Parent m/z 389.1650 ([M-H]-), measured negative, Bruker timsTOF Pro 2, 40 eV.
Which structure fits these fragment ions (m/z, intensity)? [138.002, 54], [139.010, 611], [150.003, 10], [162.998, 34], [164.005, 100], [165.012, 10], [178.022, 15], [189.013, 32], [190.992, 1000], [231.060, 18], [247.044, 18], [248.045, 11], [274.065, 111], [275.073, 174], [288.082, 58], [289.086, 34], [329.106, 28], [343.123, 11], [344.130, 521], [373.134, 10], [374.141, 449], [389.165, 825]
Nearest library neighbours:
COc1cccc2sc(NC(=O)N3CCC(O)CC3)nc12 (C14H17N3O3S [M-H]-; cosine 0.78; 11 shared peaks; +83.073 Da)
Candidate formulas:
C19H26N4O3S (-0.7 ppm), C18H34Cl2F2S (-0.9 ppm), C11H27FN6O6S (+6.6 ppm); 107 CHNOPSFCl formulas within 10 ppm
Molecular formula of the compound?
C19H26N4O3S
Assigned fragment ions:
374.141 C18H22N4O3S-; 288.082 C14H14N3O2S-; 274.065 C13H12N3O2S-; 190.992 C8H3N2O2S-; 164.005 C7H4N2OS-
Top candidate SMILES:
COc1cccc2sc(NC(=O)N3CCC(CN4CCOCC4)CC3)nc12
Which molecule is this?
N-(4-methoxy-1,3-benzothiazol-2-yl)-4-[(morpholin-4-yl)methyl]piperidine-1-carboxamide
